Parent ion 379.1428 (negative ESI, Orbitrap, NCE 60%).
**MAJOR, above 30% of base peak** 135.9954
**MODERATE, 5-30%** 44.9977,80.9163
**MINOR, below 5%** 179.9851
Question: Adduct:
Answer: [M+HCOO]-
Question: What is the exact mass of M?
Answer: 334.1448
Question: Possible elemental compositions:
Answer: C8H21ClF2N8O2 (+0.6 ppm), C18H23ClN2O2 (-0.6 ppm), C16H19FN4O3 (+1.4 ppm), C14H24FN2O4P (-3.5 ppm); 25 CHNOPSFCl formulas within 5 ppm
Question: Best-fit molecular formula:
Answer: C18H23ClN2O2
Question: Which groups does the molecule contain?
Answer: amide, nitrile, benzene ring, aryl chloride
Question: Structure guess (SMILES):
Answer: CCC(CC)C1CC(NC(=O)c2ccc(C#N)c(Cl)c2)CCO1
